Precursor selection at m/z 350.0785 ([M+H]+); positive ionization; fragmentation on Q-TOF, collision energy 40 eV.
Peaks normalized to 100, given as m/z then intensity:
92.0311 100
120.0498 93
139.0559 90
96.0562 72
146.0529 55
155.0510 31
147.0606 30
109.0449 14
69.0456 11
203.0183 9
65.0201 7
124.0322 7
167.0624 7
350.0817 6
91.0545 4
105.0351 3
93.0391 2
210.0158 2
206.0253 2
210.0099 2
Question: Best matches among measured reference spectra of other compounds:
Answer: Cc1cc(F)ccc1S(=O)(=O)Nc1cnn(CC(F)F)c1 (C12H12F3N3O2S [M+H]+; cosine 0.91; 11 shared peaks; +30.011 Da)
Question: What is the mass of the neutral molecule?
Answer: 349.0708
Question: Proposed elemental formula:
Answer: C13H14F3N3O3S
Question: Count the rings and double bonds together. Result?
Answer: 7
Question: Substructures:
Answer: methoxy, sulfonamide, benzene ring, pyrazole, aryl fluoride
Question: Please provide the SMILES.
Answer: COc1ccc(S(=O)(=O)Nc2cnn(CC(F)F)c2)c(C)c1F
Question: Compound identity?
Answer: N-[1-(2,2-difluoroethyl)-1H-pyrazol-4-yl]-3-fluoro-4-methoxy-2-methylbenzene-1-sulfonamide
